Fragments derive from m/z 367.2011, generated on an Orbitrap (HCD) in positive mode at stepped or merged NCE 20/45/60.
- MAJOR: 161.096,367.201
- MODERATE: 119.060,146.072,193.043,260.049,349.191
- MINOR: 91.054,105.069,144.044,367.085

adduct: [M+H]+
formula: C22H26N2O3
groups: amide; lactam; methoxy; benzene ring
smiles: COc1ccc(NC(=O)c2ccc(C(C)(C)C)cc2)cc1N1CCCC1=O
